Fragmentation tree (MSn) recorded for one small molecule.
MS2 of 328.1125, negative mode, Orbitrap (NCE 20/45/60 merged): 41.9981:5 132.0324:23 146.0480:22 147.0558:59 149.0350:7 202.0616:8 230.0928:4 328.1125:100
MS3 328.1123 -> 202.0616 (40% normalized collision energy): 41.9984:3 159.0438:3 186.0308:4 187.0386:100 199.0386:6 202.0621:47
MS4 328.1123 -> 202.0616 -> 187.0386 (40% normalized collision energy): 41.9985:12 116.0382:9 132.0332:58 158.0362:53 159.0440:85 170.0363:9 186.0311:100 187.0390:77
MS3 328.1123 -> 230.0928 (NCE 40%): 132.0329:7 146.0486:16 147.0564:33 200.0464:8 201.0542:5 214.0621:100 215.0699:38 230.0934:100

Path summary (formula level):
C17H18N3O2S- -(C7H10S)-> C10H8N3O2- -(CH3)-> C9H5N3O2-
C17H18N3O2S- -(C5H6S)-> C12H12N3O2-
ADDUCT	[M-H]-
FORMULA	C17H19N3O2S
SMILES	CC(CNC(=O)c1ccc2[nH]c(=O)n(C)c2c1)Cc1cccs1
